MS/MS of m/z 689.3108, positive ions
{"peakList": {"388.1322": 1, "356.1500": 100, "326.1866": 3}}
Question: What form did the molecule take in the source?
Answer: [2M+Na]+
Question: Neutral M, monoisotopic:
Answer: 333.1601
Question: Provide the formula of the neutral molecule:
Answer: C16H20FN5O2
Question: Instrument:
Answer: Bruker timsTOF Pro 2
Question: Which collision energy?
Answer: 60 eV
Question: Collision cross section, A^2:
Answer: 251.0
